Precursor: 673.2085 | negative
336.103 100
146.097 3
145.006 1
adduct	[2M-H]-
formula	C15H19N3O4S
fragments	146.097 C10H12N-
smiles	c1cc(NS(=O)(=O)c2cn[nH]c2C)ccc1CC(CC)C(=O)O
instrument	Bruker timsTOF Pro 2
collision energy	40 eV
ccs	240.0
